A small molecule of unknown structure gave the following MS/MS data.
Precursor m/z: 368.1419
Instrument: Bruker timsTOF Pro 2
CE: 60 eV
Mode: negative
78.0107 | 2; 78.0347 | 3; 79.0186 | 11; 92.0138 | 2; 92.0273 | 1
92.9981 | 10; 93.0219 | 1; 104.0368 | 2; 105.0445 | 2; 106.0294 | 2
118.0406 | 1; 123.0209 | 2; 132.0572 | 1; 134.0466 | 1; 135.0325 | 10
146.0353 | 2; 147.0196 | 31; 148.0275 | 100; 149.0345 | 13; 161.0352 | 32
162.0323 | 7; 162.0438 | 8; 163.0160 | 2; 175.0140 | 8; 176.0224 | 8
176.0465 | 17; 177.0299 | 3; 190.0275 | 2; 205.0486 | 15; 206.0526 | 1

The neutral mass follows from [M-H]- as 368.1419 + 1.0073 = 369.1492 Da.
Filtering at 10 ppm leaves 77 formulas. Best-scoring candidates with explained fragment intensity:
C20H20FN3O3 +0.8 ppm, 100%
C17H21F2N3O4 -2.3 ppm, 100%
C15H21ClFN7O +3.1 ppm, 100%
C12H19N9O5 -4.7 ppm, 100%
C13H17F2N9O2 +5.0 ppm, 100%
Candidates C20H20FN3O3 and C12H19N9O5 share identical fragment coverage; final call C20H20FN3O3 (+0.8 ppm, RDBE 12).
How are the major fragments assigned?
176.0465 C8H6N3O2-, loss of C12H13FO
175.0140 C8H3N2O3-, loss of C12H16FN
161.0352 C8H5N2O2-, loss of C12H14FNO
148.0275 C7H4N2O2-, loss of C13H15FNO
147.0196 C7H3N2O2-, loss of C13H16FNO
Observed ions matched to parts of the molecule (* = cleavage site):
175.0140 *C(=O)c1c(C)oc2nc[nH]c(=O)c12
148.0275 *c1c(C)oc2nc[nH]c(=O)c12
147.0196 *c1c(C)oc2nc[nH]c(=O)c12
What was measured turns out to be Cc1oc2nc[nH]c(=O)c2c1C(=O)NCC1(c2ccc(F)cc2)CCCC1, i.e. C20H20FN3O3.
